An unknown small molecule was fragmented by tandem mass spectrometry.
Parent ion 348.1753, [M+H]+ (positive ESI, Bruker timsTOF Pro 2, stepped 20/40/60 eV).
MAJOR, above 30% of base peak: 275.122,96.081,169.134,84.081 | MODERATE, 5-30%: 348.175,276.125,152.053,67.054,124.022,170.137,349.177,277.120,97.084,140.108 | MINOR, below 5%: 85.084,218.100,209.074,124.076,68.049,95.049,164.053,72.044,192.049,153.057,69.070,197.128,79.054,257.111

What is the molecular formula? C18H25N3O2S. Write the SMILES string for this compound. CCNC(=O)C1(NCC(=O)N2CCSc3ccccc32)CCCC1.
